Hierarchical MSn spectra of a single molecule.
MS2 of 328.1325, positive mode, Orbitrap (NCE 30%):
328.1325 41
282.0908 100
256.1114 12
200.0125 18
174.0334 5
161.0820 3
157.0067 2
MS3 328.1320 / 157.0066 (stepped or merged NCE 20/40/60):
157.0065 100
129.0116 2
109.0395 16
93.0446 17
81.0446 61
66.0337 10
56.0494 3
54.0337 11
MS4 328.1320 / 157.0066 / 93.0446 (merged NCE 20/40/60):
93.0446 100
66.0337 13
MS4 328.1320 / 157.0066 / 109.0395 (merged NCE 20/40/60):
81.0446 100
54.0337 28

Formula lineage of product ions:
C14H22N3O4S+, minus C9H17NO2 gives C5H5N2O2S+, minus O2S gives C5H5N2+
C14H22N3O4S+, minus C9H17NO2 gives C5H5N2O2S+, minus OS gives C5H5N2O+
adduct: [M+H]+
formula: C14H21N3O4S
smiles: CCOC(=O)NS(=O)(=O)c1cnccc1NC1CCCCC1
